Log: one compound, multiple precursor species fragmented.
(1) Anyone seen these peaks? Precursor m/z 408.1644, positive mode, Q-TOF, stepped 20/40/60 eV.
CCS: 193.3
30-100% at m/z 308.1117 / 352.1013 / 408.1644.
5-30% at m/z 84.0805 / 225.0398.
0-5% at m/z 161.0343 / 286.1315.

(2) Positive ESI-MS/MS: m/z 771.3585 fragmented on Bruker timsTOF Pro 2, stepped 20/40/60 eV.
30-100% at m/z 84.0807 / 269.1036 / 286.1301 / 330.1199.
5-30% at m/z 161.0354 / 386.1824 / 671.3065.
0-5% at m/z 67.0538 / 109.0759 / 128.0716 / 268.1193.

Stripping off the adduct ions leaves 385.1752 from 408.1644 as [M+Na]+, 385.1756 from 771.3585 as [2M+H]+.
FORMULA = C19H23N5O4
FRAGMENTS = from the [2M+H]+ precursor, 330.1199 C15H16N5O4+; 286.1301 C14H16N5O2+; 269.1036 C14H13N4O2+; 161.0354 C8H5N2O2+; 84.0807 C5H10N+
NAME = tert-butyl N-{1-[5-(2-oxo-2,3-dihydro-1H-1,3-benzodiazol-4-yl)-1,2,4-oxadiazol-3-yl]cyclopentyl}carbamate
SMILES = CC(C)(C)OC(=O)NC1(c2noc(-c3cccc4[nH]c(=O)[nH]c34)n2)CCCC1
